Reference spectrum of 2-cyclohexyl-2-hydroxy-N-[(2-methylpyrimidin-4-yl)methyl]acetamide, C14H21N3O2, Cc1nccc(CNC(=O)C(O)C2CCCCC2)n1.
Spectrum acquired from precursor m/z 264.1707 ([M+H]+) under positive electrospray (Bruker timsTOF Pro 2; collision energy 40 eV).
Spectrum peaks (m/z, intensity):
major: 123.0794 [C8H11O+], 124.0871 [C6H10N3+], 134.0718 [C7H8N3+] | moderate: 80.0501 [C5H6N+], 82.0531, 83.0609, 93.0453 [C5H5N2+], 95.0610 [C5H7N2+], 95.0862 [C7H11+], 97.0766, 107.0608 [C6H7N2+], 122.0716 [C6H8N3+]
Collision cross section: 167.4
